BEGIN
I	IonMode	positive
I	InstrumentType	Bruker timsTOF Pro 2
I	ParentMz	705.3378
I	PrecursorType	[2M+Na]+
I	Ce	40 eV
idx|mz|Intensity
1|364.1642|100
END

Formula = C19H23N3O3
Rdbe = 10
